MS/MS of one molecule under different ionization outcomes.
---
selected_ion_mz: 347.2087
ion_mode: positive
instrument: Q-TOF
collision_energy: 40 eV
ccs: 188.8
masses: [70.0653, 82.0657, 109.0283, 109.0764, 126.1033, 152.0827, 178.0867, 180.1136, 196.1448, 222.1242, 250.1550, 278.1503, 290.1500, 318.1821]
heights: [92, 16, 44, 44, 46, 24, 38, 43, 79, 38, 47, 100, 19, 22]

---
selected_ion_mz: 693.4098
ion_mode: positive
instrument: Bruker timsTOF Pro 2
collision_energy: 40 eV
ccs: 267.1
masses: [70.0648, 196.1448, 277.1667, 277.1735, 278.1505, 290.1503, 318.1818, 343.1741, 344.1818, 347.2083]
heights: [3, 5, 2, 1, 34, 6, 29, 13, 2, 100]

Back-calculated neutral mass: 346.2014 from 347.2087 as [M+H]+, 346.2013 from 693.4098 as [2M+H]+.
Formula: C18H26N4O3
Fragments: from the [2M+H]+ precursor, 347.2083 C18H27N4O3+, 318.1818 C17H24N3O3+, 290.1503 C15H20N3O3+, 278.1505 C14H20N3O3+, 196.1448 C10H18N3O+
Smiles: CC(C)c1nc(C2CCN(C(=O)C3CC(=O)N(C4CC4)C3)CC2)no1
Name: 1-cyclopropyl-4-{4-[5-(propan-2-yl)-1,2,4-oxadiazol-3-yl]piperidine-1-carbonyl}pyrrolidin-2-one
